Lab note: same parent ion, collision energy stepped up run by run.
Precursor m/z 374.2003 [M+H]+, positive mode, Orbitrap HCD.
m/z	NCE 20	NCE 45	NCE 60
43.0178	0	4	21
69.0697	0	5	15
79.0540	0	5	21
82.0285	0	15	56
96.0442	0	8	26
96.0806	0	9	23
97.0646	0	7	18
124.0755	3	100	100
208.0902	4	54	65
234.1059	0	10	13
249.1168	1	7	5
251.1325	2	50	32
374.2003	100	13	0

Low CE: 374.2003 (C19H28N5OS+) most intense. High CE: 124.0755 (C7H10NO+) most intense.
FORMULA: C19H27N5OS
SMILES: CSc1nc(C2CC2)cc(N2CCN(Cc3ncoc3C(C)C)CC2)n1
